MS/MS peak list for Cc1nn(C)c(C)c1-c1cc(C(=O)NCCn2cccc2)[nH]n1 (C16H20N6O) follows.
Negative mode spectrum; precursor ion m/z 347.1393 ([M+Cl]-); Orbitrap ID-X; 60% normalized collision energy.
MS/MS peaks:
175.0979 39
134.0712 15
66.0343 100 C4H4N-
